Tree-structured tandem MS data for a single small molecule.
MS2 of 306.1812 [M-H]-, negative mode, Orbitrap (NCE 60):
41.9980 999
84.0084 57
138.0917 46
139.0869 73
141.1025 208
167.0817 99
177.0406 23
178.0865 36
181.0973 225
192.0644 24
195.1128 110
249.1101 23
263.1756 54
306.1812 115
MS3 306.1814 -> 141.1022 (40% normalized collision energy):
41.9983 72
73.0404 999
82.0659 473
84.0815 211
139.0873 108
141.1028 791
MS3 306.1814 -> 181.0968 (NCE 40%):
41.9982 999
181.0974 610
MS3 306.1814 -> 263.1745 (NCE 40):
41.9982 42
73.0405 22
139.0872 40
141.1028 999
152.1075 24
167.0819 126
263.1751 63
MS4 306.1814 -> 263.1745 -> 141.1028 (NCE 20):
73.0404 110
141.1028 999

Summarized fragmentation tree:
C16H24N3O3- -(CHNO)-> C15H23N2O2- -(C8H10O)-> C7H13N2O-
- Anyone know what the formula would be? C16H25N3O3
- Compound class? Organic acids and derivatives > Carboxylic acids and derivatives > Amino acids, peptides, and analogues
- What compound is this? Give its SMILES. CC1CCCCC12NC(=O)N(CC(=O)NC1CCCC1)C2=O
